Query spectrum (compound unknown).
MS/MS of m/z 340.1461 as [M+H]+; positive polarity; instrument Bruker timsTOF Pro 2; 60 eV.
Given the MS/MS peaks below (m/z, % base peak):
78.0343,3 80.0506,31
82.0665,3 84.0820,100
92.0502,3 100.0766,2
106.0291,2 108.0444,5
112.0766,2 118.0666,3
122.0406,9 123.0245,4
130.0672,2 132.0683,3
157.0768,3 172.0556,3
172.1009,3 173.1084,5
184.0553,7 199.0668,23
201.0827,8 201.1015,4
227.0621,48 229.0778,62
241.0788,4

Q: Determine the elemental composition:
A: C19H18FN3O2
Q: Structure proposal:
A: O=C(Nc1ccc2nc(-c3ccc(F)cc3)oc2c1)C1CCCNC1
